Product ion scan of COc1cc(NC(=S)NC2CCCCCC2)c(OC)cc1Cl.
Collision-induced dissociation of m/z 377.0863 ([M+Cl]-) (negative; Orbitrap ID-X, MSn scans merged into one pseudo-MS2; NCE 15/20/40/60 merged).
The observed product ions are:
ABUNDANT (> 30 %) at m/z 186.0325 [C8H9ClNO2-] / 341.1095 [C16H22ClN2O2S-].
LESS ABUNDANT (5–30 %) at m/z 155.9858 / 171.0093.
LOW ABUNDANCE (≤ 5 %) at m/z 377.0863.
